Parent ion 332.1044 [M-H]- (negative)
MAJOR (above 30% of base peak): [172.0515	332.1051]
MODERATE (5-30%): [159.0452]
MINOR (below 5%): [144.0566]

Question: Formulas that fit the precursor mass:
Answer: C13H20ClF4NO2 (-0.6 ppm), C19H15N3O3 (+1.0 ppm), C10H25FN3O2PS2 (+2.1 ppm); 70 CHNOPSFCl formulas within 10 ppm
Question: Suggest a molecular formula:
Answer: C19H15N3O3
Question: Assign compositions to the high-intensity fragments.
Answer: 172.0515 C9H6N3O-, 159.0452 C10H7O2-
Question: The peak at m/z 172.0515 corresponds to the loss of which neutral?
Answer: C10H8O2
Question: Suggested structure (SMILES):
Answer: Cc1ccc2oc(C(=O)NCc3nc4ccccc4[nH]3)cc(=O)c2c1
Question: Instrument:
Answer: Bruker timsTOF Pro 2
Question: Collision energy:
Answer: 20 eV
Question: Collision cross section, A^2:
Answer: 184.2
